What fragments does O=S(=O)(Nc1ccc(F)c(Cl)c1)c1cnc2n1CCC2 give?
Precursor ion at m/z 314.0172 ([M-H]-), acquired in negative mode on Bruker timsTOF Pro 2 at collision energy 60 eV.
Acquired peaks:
- big peaks [above 30% of base peak]: 222.024 / 186.048 / 168.996 / 166.041 / 160.033 / 159.037 / 139.030 / 107.061 [C6H7N2-]
